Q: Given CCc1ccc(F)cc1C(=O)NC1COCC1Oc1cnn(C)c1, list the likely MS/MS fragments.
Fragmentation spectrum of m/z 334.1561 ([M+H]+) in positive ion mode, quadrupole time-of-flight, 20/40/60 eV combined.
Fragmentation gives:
77.0393:4,103.0548:17,109.0456:13,123.0612:7,133.0454:14,151.0562:100,167.0823:4,334.1570:17
CCS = 177.4
